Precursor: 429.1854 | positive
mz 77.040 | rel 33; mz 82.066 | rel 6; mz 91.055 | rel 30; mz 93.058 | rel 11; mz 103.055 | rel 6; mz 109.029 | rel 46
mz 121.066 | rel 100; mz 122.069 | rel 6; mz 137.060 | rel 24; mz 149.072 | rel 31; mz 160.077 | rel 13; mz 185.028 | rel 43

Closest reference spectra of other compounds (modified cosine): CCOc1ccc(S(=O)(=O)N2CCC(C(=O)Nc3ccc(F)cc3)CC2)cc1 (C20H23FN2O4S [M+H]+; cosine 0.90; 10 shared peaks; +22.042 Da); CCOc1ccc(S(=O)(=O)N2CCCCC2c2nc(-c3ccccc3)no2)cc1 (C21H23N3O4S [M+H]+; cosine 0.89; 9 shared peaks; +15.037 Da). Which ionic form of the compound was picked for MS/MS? [M+H]+. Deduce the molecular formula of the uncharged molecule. C23H28N2O4S. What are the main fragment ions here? 185.028 C8H9O3S+, 160.077 C10H10NO+, 121.066 C8H9O+, 91.055 C7H7+, 77.040 C6H5+. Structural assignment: C=CCN(C(=O)C1CCN(S(=O)(=O)c2ccc(OCC)cc2)CC1)c1ccccc1. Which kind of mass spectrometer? Bruker timsTOF Pro 2. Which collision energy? 60 eV. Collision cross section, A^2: 202.2.
